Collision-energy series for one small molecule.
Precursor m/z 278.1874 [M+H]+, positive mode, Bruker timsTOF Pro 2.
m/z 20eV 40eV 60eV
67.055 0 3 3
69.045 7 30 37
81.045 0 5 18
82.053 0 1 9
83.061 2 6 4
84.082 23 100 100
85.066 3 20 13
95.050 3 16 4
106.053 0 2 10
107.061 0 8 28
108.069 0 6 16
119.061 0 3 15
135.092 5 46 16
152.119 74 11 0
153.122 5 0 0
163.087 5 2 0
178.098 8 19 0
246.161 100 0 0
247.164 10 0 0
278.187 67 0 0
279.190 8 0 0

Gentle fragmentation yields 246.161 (C14H20N3O+) as the main ion, while stronger fragmentation makes 84.082 (C5H10N+) the main ion.
{"fragments": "246.161 C14H20N3O+, 178.098 C9H12N3O+, 152.119 C8H14N3+, 135.092 C8H11N2+, 119.061 C7H7N2+, 108.069 C6H8N2+, 107.061 C6H7N2+, 95.050 C6H7O+", "formula": "C15H23N3O2", "smiles": "C(=O)(CC1(OC)CCC1)N1CCCCC1c1ncc[nH]1"}
